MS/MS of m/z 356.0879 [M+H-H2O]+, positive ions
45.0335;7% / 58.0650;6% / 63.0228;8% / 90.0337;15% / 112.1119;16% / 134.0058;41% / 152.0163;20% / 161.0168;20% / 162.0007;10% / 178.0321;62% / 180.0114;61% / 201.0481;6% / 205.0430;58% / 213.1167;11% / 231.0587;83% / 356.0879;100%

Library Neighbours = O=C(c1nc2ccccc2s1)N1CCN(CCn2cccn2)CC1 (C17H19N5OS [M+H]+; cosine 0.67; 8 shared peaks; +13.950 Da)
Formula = C18H19N3O2S2
Smiles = O=C(c1nc2ccccc2s1)N1CCN(CC(O)c2cccs2)CC1
Instrument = Orbitrap ID-X, MSn scans merged into one pseudo-MS2
Collision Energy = NCE 20/40/45/60 merged
